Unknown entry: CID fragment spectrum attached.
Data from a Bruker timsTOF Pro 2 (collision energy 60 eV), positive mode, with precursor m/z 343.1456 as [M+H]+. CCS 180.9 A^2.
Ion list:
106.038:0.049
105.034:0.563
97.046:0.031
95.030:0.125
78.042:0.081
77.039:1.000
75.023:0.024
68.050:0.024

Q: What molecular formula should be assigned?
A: C19H19FN2O3
Q: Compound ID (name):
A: 1-(4-benzoylpiperazin-1-yl)-2-(4-fluorophenoxy)ethan-1-one
Q: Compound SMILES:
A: c1cc(F)ccc1OCC(=O)N1CCN(C(=O)c2ccccc2)CC1
